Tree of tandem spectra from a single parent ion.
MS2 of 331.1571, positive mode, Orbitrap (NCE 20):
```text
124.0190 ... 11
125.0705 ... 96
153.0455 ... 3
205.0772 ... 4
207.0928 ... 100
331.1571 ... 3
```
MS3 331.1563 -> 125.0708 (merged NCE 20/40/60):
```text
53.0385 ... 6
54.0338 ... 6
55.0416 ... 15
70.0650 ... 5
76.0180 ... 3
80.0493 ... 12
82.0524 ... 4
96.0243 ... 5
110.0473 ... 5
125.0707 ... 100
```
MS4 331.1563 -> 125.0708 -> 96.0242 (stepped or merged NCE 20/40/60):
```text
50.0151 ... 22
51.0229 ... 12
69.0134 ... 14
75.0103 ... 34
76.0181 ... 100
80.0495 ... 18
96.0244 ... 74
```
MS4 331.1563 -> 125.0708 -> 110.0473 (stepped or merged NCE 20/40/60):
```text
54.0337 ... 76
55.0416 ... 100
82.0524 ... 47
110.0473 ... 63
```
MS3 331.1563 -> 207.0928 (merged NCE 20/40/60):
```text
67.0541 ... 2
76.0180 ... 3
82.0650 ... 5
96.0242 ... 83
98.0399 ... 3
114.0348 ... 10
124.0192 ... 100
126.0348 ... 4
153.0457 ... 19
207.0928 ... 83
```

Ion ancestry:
C17H20FN4O2+ -(C11H11FN2O)-> C6H9N2O+ -(CH3)-> C5H6N2O+
C17H20FN4O2+ -(C6H8N2O)-> C11H12FN2O+
1. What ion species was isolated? [M+H]+
2. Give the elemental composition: C17H19FN4O2
3. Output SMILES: CCc1cnc(OC2CCN(C(=O)c3cncc(F)c3)CC2)nc1
